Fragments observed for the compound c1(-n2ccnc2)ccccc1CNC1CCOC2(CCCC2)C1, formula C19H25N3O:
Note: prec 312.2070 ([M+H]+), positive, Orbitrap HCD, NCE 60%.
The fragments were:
#mz | I(rel) | annotation
55.0540 | 17 | C4H7+
67.0539 | 18 | C5H7+
85.0644 | 7 | C5H9O+
130.0647 | 43 | C9H8N+
155.0600 | 18 | C10H7N2+
156.0678 | 18 | C10H8N2+
157.0756 | 100 | C10H9N2+
195.0915 | 7 | C13H11N2+
